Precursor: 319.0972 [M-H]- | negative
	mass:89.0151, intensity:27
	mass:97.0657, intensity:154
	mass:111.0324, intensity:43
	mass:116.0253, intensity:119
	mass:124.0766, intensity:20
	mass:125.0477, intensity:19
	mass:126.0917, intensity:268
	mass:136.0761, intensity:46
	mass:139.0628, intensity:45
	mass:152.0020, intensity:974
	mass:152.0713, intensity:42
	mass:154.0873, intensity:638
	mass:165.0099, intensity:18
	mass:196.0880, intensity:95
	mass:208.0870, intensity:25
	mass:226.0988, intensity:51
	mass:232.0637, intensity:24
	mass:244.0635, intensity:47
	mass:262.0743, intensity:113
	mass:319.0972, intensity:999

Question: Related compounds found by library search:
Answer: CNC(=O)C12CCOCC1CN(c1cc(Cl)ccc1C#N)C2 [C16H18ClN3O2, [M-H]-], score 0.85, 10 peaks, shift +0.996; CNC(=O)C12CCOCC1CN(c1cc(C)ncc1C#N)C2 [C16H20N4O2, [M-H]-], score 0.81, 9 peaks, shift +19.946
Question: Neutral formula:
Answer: C15H17ClN4O2
Question: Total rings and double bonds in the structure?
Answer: 9
Question: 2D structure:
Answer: CNC(=O)C12CCOCC1CN(c1nccc(C#N)c1Cl)C2
Question: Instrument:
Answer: Bruker timsTOF Pro 2
Question: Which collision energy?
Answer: stepped 20/40/60 eV
Question: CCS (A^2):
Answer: 175.3
